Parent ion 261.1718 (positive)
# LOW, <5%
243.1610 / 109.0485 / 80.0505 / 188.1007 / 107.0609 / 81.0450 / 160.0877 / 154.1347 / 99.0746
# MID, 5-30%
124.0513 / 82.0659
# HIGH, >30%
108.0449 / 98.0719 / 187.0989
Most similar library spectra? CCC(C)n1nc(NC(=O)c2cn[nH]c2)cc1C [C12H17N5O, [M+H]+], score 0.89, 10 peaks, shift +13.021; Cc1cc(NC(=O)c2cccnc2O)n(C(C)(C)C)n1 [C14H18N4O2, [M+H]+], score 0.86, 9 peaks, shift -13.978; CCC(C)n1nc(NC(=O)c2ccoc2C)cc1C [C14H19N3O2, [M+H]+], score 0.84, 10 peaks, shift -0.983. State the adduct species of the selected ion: [M+H]+. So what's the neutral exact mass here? 260.1637. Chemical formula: C14H20N4O. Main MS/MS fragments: 187.0989 C10H11N4+, 108.0449 C6H6NO+, 98.0719 C4H8N3+. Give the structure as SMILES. CCC(C)n1nc(NC(=O)c2cc[nH]c2C)cc1C. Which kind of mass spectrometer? Bruker timsTOF Pro 2. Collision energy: 40 eV. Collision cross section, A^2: 163.9.
